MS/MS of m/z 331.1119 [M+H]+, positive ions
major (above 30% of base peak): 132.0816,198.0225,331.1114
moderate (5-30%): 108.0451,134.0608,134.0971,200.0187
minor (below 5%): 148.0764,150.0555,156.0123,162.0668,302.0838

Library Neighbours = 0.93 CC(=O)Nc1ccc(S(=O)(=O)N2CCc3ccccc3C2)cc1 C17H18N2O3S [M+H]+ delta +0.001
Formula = C17H18N2O3S
Precursor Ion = C17H19N2O3S+
Fragments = 198.0225 C8H8NO3S+, 134.0971 C9H12N+, 134.0608 C8H8NO+, 132.0816 C9H10N+
Groups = amide, aniline nitrogen, sulfonamide, benzene ring
Name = N-[4-(1,2,3,4-tetrahydroquinoline-1-sulfonyl)phenyl]acetamide
Smiles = C1CCc2ccccc2N1S(=O)(=O)c1ccc(NC(C)=O)cc1
Instrument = Bruker timsTOF Pro 2
Collision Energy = 20 eV
Ccs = 177.1
